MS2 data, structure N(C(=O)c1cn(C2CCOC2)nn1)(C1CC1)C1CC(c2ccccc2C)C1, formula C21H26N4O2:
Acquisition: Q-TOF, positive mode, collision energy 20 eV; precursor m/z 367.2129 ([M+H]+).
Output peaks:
98.061|3,
117.070|5,
130.078|3,
140.071|4,
145.102|100,
166.061|5,
195.114|9,
200.144|7,
221.129|3,
223.120|37,
242.154|3,
367.213|19
Ion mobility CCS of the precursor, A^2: 194.9
